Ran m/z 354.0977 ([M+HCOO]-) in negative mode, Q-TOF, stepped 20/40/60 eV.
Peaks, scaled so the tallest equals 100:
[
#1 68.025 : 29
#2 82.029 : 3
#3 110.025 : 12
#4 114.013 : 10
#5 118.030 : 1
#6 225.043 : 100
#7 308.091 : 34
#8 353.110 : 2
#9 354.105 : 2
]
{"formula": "C13H16ClN5O2", "name": "1-(4-chloro-1-methyl-1H-pyrrole-2-carbonyl)-3-[(1H-1,2,3-triazol-1-yl)methyl]pyrrolidin-3-ol", "smiles": "Cn1cc(Cl)cc1C(=O)N1CCC(O)(Cn2ccnn2)C1"}
